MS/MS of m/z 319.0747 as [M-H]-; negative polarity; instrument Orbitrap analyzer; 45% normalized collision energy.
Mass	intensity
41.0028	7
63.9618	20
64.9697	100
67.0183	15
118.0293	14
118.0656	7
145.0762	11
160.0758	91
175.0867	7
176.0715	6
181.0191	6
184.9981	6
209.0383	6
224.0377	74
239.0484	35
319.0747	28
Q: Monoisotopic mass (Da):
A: 320.0831
Q: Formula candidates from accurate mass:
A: C14H19F2O2PS (+2.6 ppm), C13H18F2N2OS2 (-2.8 ppm), C15H16N2O4S (-3.4 ppm); 39 CHNOPSFCl formulas within 5 ppm
Q: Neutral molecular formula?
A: C15H16N2O4S
Q: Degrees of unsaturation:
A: 9
Q: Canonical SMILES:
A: CC(=O)N1CCc2cc(S(=O)(=O)NCc3ccco3)ccc21
